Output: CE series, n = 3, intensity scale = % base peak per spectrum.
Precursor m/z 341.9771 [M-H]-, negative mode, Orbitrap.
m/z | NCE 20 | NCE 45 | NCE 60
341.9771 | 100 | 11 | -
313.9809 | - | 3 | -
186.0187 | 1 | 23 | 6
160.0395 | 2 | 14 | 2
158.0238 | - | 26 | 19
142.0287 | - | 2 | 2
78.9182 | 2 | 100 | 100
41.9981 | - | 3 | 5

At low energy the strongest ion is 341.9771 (C16H9BrNO3-), but at high energy 78.9182 (Br-) outgrows it.
Q: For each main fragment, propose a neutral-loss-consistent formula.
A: 186.0187 C10H4NO3-, 160.0395 C9H6NO2-, 158.0238 C9H4NO2-, 78.9182 Br-
Q: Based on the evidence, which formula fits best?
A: C16H10BrNO3
Q: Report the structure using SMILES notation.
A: O=C(Nc1ccc2oc(=O)ccc2c1)c1cccc(Br)c1
